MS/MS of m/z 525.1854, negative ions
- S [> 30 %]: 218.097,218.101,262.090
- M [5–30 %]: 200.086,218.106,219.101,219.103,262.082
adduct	[2M-H]-
formula	C14H14FNO3
fragments	200.086 C13H11FN-
name	1-cyclopropanecarbonyl-6-fluoro-1,2,3,4-tetrahydroquinoline-3-carboxylic acid
smiles	O=C(O)C1Cc2cc(F)ccc2N(C(=O)C2CC2)C1
instrument	Bruker timsTOF Pro 2
collision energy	40 eV
ccs	222.2
